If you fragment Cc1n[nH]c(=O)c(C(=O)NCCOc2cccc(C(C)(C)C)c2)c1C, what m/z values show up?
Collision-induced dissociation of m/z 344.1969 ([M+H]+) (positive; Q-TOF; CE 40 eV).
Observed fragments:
+++ (> 30 %): 150.0669 [C7H8N3O+], 194.0929 [C9H12N3O2+]
++ (5–30 %): 151.0509 [C7H7N2O2+]
+ (≤ 5 %): 95.0495 [C6H7O+]
Collision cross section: 189.8
